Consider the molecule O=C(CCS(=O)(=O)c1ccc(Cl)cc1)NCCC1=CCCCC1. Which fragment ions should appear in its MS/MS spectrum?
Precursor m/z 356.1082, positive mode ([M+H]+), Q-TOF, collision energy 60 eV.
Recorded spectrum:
{"peakList": [[81.070, 3, "C6H9+"], [109.102, 6, "C8H13+"], [111.000, 9, "C6H4Cl+"], [114.995, 3], [123.998, 3], [130.972, 48, "C5H4ClS+"], [158.967, 100, "C6H4ClOS+"]]}
